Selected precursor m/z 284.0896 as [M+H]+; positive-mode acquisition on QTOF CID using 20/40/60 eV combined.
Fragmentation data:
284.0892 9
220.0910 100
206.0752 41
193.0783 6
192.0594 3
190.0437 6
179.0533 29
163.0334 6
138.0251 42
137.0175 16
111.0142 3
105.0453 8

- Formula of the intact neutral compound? C12H17N3OS2
- What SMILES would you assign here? c1(NCC(C)S(C)=O)nc(C)nc2scc(C)c12
- Proposed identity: N-(2-methanesulfinylpropyl)-2,5-dimethylthieno[2,3-d]pyrimidin-4-amine
